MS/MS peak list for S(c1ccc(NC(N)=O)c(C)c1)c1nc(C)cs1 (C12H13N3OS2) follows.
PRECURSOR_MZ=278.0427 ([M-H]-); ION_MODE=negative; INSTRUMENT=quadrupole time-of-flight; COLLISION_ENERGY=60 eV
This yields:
70.996 4
98.008 100 C4H4NS-
131.060 7 C8H7N2-
136.021 3 C7H6NS-
137.030 23 C7H7NS-
163.032 7 C8H7N2S-
164.016 5 C8H6NOS-
Ion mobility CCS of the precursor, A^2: 167.2
